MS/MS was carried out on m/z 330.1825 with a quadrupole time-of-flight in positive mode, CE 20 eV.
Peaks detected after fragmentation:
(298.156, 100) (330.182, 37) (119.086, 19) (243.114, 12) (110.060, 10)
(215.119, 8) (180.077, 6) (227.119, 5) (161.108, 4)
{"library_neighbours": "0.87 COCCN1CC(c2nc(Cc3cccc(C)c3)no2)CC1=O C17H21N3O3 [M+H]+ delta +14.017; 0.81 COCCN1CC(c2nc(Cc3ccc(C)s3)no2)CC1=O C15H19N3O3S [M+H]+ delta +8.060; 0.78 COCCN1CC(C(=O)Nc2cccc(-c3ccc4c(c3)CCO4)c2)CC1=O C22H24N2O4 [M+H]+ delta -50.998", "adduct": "[M+H]+", "formula": "C18H23N3O3", "groups": "lactam; methoxy; benzene ring", "name": "4-{3-[(2,5-dimethylphenyl)methyl]-1,2,4-oxadiazol-5-yl}-1-(2-methoxyethyl)pyrrolidin-2-one", "smiles": "COCCN1CC(c2nc(Cc3cc(C)ccc3C)no2)CC1=O"}
